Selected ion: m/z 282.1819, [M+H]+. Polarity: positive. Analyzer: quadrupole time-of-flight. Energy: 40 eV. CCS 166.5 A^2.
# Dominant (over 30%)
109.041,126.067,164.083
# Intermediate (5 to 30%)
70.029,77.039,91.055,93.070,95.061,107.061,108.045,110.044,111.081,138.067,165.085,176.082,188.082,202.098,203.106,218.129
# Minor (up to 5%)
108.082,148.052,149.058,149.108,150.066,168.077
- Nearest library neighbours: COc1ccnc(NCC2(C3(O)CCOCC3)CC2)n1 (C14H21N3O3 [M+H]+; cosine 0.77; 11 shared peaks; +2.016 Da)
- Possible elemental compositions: C11H24FN3O4 (-1.6 ppm), C14H23N3O3 (+2.4 ppm), C13H28ClNO3 (-4.1 ppm), C12H20FN7 (-6.4 ppm), C14H26ClF2N (+8.7 ppm); 11 CHNOPSFCl formulas within 10 ppm
- So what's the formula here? C14H23N3O3
- Compound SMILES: C(C)OC1CC(O)(CNc2nccc(OC)n2)C1(C)C
